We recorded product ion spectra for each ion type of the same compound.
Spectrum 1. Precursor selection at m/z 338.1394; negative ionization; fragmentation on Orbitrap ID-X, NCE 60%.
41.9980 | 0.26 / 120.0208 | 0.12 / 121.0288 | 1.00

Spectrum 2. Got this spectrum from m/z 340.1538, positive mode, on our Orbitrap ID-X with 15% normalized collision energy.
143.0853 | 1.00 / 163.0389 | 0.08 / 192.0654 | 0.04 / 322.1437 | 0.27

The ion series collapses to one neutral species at 339.1467 from 338.1394 as [M-H]-; 339.1465 from 340.1538 as [M+H]+.
{"formula": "C20H21NO4", "fragments": "from the [M+H]+ precursor, 322.1437 C20H20NO3+, 192.0654 C10H10NO3+, 163.0389 C9H7O3+, 143.0853 C11H11+", "smiles": "COC(=O)c1ccc(C(=O)NCC2(O)CCc3ccccc3C2)cc1"}
